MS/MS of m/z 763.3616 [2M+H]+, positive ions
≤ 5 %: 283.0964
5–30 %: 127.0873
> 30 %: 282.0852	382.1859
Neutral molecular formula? C18H22F3N5O. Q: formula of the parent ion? C36H45F6N10O2+. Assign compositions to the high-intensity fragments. 282.0852 C13H11F3N3O+, 127.0873 C6H11N2O+. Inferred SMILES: CC(C)c1c(C(=O)N2CCC(CN)C2)cnn1-c1ccc(C(F)(F)F)cn1. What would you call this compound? 1-{1-[5-(propan-2-yl)-1-[5-(trifluoromethyl)pyridin-2-yl]-1H-pyrazole-4-carbonyl]pyrrolidin-3-yl}methanamine. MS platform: Bruker timsTOF Pro 2. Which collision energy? 40 eV. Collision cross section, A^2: 278.6.
